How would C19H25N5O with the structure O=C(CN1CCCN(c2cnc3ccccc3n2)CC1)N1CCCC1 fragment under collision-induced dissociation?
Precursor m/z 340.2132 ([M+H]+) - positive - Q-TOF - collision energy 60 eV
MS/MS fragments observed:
strong (>30%): 129.045 [C8H5N2+] 158.072 [C9H8N3+] 198.103 [C12H12N3+]
medium (5-30%): 70.065 [C4H8N+] 84.081 [C5H10N+] 102.034 131.061 [C8H7N2+] 143.062 [C9H7N2+] 145.075 169.077 [C11H9N2+] 170.072 [C10H8N3+] 172.087 [C10H10N3+] 183.079 184.087 [C11H10N3+] 186.103 [C11H12N3+] 196.087 [C12H10N3+]
